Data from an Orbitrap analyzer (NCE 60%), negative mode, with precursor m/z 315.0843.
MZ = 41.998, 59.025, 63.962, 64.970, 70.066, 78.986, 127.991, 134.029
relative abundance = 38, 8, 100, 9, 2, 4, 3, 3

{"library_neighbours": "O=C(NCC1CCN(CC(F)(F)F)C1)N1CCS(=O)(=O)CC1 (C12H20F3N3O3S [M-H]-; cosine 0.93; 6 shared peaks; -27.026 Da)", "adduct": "[M-H]-", "formula": "C13H20N2O3S2", "precursor_ion": "C13H19N2O3S2-", "groups": "sulfone; urea; thiophene", "smiles": "Cc1ccc(CC(C)NC(=O)N2CCS(=O)(=O)CC2)s1"}
